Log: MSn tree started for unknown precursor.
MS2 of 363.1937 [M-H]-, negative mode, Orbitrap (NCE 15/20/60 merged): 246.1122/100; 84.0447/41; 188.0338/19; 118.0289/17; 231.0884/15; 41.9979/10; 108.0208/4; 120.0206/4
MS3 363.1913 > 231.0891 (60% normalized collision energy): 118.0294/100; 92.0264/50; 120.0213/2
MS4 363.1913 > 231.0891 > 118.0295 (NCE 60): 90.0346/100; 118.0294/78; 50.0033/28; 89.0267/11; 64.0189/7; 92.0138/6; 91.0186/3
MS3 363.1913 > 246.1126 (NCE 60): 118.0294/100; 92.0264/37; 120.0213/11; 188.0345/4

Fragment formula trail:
C19H27N2O5- -(C6H14NO2)-> C13H13NO3- -(C6H9O2)-> C7H4NO-
C19H27N2O5- -(C5H11NO2)-> C14H16NO3-
{"formula": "C19H28N2O5", "smiles": "COC(=O)CCCNC(=O)C(CC(C)C)NC(=O)c1ccc(OC)cc1"}
